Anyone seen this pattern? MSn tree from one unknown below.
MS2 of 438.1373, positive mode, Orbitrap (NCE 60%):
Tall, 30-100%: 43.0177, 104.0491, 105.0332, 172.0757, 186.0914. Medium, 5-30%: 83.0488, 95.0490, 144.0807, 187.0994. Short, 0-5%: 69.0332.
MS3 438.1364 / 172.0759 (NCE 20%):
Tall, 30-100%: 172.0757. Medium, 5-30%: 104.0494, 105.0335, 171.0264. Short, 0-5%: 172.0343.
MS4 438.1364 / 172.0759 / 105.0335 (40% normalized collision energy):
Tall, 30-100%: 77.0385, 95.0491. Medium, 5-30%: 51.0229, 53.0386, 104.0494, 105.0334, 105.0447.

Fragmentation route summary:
C24H24NO5S+, minus C13H14O4S gives C11H10NO+
Which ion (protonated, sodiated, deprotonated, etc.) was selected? [M+H]+
Proposed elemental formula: C24H23NO5S
What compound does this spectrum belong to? Aleglitazar
Q: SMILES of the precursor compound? COC(Cc1ccc(OCCc2nc(-c3ccccc3)oc2C)c2ccsc12)C(=O)O
